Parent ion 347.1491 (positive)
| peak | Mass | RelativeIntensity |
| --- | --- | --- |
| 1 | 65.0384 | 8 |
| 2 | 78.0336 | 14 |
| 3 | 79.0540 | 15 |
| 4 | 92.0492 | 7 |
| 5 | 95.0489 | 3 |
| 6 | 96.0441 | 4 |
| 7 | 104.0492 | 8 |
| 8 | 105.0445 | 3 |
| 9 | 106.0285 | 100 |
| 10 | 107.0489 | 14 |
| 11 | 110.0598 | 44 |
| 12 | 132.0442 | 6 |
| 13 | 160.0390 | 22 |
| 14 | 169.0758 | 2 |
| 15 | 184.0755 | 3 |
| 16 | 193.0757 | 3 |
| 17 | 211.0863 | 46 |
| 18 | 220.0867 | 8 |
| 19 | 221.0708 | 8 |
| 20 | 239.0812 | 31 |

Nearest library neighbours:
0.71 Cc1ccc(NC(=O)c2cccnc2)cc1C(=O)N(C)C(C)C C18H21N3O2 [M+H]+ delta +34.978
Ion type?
[M+H]+
MONOISOTOPIC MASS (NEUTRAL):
346.1430
What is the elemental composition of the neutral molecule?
C20H18N4O2
Fragment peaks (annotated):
239.0812 C14H11N2O2+, 211.0863 C13H11N2O+, 160.0390 C9H6NO2+, 106.0285 C6H4NO+, 78.0336 C5H4N+
Structure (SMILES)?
Cc1ccnc(NC(=O)c2cccc(NC(=O)c3cccnc3)c2C)c1
Instrument:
Orbitrap ID-X
Energy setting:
60% (normalized)
